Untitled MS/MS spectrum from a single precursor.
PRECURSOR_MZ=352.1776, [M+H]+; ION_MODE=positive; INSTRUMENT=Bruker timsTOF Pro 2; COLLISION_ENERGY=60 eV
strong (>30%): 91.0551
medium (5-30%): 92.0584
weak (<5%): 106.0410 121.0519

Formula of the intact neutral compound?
C19H21N5O2
Report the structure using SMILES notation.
OC1(Cc2nc(-c3ncccn3)no2)CCCN(Cc2ccccc2)C1
